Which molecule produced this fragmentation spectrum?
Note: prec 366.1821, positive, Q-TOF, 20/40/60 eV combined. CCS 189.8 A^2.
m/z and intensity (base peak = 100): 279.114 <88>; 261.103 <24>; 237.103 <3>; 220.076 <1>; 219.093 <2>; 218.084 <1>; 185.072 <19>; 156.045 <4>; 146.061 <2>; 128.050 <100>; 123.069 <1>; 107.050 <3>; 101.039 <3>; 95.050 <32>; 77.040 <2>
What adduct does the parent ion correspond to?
[M+H]+
Molecular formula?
C21H23N3O3
Any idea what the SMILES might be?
Cc1ccc(C(CNC(=O)c2ccc3ccccc3n2)N2CCOCC2)o1
